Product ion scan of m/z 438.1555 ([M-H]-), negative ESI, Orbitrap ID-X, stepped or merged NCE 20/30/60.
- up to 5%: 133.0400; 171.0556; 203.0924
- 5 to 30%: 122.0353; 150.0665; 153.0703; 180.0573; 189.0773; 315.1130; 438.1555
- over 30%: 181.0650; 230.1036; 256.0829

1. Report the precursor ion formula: C25H20N5O3-
2. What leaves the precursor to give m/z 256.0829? C13H10O
3. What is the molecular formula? C25H21N5O3
4. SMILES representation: Cc1cc(NC(=O)C2c3ccccc3Oc3ccccc32)n(-c2nc(=O)c3c([nH]2)CCC3)n1
